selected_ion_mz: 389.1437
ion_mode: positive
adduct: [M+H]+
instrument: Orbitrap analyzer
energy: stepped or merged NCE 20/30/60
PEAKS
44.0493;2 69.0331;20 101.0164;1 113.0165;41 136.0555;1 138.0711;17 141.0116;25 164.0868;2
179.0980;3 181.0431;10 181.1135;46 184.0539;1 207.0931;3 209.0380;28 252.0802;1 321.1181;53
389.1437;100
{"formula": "C19H21FN4O2S", "smiles": "O=C(Nc1nc(CC(=O)N2CCN(c3ccc(F)cc3)CC2)cs1)C1CC1"}
